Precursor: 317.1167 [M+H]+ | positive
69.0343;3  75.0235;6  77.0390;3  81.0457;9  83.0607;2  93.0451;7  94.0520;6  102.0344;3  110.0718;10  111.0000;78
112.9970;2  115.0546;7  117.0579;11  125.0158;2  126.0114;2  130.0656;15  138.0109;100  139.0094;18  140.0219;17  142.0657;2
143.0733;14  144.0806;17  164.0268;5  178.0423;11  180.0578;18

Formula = C16H17ClN4O
Fragments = 180.0578 C10H11ClN+; 144.0806 C10H10N+; 138.0109 C7H5ClN+; 130.0656 C9H8N+; 111.0000 C6H4Cl+
Rdbe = 10
Smiles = O=C(NCc1ncccn1)C1CCN(c2ccccc2Cl)C1
Instrument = Bruker timsTOF Pro 2
Collision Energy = 60 eV
Ccs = 175.5
